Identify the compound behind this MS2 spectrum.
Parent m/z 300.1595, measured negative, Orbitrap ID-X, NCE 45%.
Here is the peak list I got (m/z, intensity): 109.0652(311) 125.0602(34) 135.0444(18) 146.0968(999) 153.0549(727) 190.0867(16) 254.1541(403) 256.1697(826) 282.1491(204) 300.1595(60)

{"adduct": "[M-H]-", "fragments": "256.1697 C17H22NO-, 153.0549 C8H9O3-, 146.0968 C10H12N-", "neutral_losses": "CO2 (carbon dioxide) to 256.1697", "formula": "C18H23NO3", "rdbe": "8", "smiles": "O=C(O)C1CCCCC1C(=O)Nc1ccc2c(c1)CCCC2", "name": "2-(5,6,7,8-tetrahydronaphthalen-2-ylcarbamoyl)cyclohexanecarboxylic acid"}
